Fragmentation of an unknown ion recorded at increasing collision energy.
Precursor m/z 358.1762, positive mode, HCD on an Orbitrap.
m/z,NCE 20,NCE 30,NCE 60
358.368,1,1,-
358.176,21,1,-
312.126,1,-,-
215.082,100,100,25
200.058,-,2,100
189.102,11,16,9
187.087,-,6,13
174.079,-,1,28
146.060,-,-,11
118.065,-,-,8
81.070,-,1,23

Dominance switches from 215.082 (C12H11N2O2+) to 200.058 (C11H8N2O2+) across the collision energy range.
Adduct:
[M+H]+
Key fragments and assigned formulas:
215.082 C12H11N2O2+; 200.058 C11H8N2O2+; 189.102 C11H13N2O+; 187.087 C11H11N2O+; 174.079 C10H10N2O+; 81.070 C6H9+
Anyone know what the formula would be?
C19H23N3O4
2D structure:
COc1ccccc1-c1nn(C)cc1C(=O)NC1CCC(C(=O)O)CC1
